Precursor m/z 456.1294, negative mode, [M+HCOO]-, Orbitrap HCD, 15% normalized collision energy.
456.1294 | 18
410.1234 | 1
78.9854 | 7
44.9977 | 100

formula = C17H24F3NO5S
fragments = 78.9854 CH3O2S-
smiles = N(C)(C1c2cc(OCCCC(F)(F)F)ccc2OC(C)(C)C1O)S(C)(=O)=O
